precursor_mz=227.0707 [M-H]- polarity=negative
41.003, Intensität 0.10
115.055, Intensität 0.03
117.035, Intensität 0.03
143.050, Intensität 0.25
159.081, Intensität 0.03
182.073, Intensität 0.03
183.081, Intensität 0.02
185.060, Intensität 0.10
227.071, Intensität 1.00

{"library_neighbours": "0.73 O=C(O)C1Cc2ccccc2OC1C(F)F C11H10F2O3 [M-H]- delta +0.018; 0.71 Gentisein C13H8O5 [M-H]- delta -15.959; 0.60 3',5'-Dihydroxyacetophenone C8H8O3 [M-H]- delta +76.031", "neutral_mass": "228.0786", "formula": "C14H12O3", "precursor_ion": "C14H11O3-", "fragments": "182.073 C13H10O-", "class": "Phenylpropanoids and polyketides / Stilbenes", "groups": "phenol, benzene ring", "name": "resveratrol", "smiles": "Oc1ccc(C=Cc2cc(O)cc(O)c2)cc1", "instrument": "Orbitrap ID-X", "collision_energy": "stepped or merged NCE 20/45/60"}
